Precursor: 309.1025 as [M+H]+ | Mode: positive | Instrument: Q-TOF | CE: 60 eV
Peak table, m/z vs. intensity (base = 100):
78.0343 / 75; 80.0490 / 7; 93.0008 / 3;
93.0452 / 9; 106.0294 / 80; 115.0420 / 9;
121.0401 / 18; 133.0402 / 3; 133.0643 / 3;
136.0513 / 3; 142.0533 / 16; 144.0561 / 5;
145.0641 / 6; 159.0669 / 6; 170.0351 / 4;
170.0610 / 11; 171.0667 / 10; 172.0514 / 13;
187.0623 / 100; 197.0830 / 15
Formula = C13H16N4O3S
Smiles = c1ccc(C(=O)Nc2ccn(CCS(=O)(=O)CC)n2)cn1
